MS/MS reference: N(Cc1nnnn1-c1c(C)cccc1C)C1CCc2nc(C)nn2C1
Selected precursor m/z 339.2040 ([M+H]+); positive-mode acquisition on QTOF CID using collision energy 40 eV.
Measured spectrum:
68.050:5 = C4H6N+
82.065:7 = C5H8N+
84.056:6 = C3H6N3+
95.061:5 = C5H7N2+
103.054:6 = C8H7+
110.071:24 = C5H8N3+
122.071:5 = C6H8N3+
130.066:13
132.080:4
134.072:10 = C7H8N3+
136.087:100 = C7H10N3+
147.092:5
148.088:4 = C8H10N3+
159.092:22
165.114:61 = C8H13N4+
192.125:5
